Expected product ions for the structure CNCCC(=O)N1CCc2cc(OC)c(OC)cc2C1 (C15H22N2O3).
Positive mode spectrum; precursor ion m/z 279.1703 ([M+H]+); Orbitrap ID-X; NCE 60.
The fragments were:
165.0911: 100 <C10H13O2+> / 44.0494: 68 <C2H6N+> / 150.0676: 32 <C9H10O2+> / 147.0679: 19 <C9H9NO+> / 146.0727: 14 <C10H10O+> / 162.0915: 14 <C10H12NO+> / 177.0912: 13 <C11H13O2+> / 105.0697: 12 <C8H9+>
